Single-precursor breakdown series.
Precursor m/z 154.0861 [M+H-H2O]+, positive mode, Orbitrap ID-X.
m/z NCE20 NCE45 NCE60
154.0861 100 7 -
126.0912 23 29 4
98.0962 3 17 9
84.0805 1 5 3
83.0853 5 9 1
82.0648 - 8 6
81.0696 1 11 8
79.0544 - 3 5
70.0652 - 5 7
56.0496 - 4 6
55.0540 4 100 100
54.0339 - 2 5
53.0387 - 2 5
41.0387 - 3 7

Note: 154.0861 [C8H12NO2+] is the top peak at low CE, replaced by 55.0540 [C4H7+] once the energy is high.
1. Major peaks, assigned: 126.0912 C7H12NO+, 98.0962 C6H12N+, 81.0696 C6H9+, 55.0540 C4H7+
2. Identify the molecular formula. C8H13NO3
3. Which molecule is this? 2-(2-oxoazepan-3-yl)acetic acid
4. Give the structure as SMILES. O=C(O)CC1CCCCNC1=O
